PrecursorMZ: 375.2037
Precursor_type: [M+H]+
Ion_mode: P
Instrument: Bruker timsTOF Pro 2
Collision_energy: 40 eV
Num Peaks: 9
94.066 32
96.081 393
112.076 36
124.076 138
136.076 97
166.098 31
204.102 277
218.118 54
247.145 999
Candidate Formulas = C19H26N4O4 (+2.7 ppm), C17H34ClF2O2P (+3.0 ppm), C14H32FN2O6P (-4.8 ppm), C12H31FN6O2S2 (+8.1 ppm); 62 CHNOPSFCl formulas within 10 ppm
Formula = C19H26N4O4
Smiles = COc1ccccc1NC(=O)C1CCN(Cc2nc(C(C)OC)no2)CC1
Name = 1-{[3-(1-methoxyethyl)-1,2,4-oxadiazol-5-yl]methyl}-N-(2-methoxyphenyl)piperidine-4-carboxamide
